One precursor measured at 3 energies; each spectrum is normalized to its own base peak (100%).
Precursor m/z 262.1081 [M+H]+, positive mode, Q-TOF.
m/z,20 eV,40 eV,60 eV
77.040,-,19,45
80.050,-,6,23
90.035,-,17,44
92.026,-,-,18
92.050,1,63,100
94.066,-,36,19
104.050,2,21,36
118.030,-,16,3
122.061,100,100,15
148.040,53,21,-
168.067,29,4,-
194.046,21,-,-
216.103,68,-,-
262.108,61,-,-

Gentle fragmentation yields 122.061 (C7H8NO+) as the main ion, while stronger fragmentation makes 92.050 (C6H6N+) the main ion.
Molecular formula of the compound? C14H15NO4. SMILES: O=C(O)COc1cccc(NC(=O)C2CC=CC2)c1. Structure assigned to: 2-[3-(cyclopent-3-ene-1-amido)phenoxy]acetic acid.
